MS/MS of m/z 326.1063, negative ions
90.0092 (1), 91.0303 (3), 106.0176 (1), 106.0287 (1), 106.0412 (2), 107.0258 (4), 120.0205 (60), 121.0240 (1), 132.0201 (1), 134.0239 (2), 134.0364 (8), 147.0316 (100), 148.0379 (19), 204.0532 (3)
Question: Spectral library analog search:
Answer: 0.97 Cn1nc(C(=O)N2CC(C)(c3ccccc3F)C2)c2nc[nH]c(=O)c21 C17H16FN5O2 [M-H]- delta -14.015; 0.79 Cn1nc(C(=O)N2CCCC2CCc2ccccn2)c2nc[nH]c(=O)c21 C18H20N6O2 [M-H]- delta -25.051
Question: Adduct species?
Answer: [M-H]-
Question: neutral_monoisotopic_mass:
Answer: 327.1132
Question: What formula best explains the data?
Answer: C16H14FN5O2
Question: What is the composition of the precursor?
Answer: C16H13FN5O2-
Question: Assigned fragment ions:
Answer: 147.0316 C6H3N4O-, 134.0364 C6H4N3O-, 120.0205 C5H2N3O-
Question: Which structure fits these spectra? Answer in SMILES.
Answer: Cn1nc(C(=O)N2CC(c3ccccc3F)C2)c2nc[nH]c(=O)c21
Question: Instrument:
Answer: Bruker timsTOF Pro 2
Question: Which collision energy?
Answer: 60 eV
Question: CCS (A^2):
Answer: 178.3
